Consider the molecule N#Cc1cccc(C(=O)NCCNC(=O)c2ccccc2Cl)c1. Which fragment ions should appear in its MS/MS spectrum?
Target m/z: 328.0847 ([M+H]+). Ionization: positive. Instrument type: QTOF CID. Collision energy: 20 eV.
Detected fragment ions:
strong (>30%): 138.995 [C7H4ClO+]
medium (5-30%): 172.087 [C10H10N3+] 173.071 [C10H9N2O+] 181.053 [C9H10ClN2+] 182.037 [C9H9ClNO+] 328.085 [C17H15ClN3O2+]
